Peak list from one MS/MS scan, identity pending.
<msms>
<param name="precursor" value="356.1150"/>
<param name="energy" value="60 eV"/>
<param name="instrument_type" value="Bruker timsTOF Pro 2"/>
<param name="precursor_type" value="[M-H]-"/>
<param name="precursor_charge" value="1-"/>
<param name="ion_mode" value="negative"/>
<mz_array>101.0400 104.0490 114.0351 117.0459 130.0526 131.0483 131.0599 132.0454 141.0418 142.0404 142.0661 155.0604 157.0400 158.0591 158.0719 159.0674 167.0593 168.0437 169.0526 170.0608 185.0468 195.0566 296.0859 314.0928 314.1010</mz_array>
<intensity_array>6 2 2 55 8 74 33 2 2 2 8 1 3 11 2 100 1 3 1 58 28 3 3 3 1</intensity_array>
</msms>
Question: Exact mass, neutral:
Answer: 357.1226
Question: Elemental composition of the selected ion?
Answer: C20H14N5O2-
Question: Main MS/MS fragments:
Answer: 195.0566 C12H7N2O-, 185.0468 C9H5N4O-, 170.0608 C11H8NO-, 159.0674 C8H7N4-, 142.0661 C10H8N-
Question: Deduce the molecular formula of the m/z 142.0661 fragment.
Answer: C10H8N-
Question: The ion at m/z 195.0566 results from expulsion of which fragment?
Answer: C8H7N3O
Question: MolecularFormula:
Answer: C20H15N5O2
Question: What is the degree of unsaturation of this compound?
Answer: 16
Question: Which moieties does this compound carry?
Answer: amide; benzene ring; pyridine
Question: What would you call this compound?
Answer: 2-oxo-6-phenyl-N-[4-(4H-1,2,4-triazol-3-yl)phenyl]-1,2-dihydropyridine-3-carboxamide
Question: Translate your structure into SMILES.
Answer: O=C(Nc1ccc(-c2nnc[nH]2)cc1)c1ccc(-c2ccccc2)[nH]c1=O
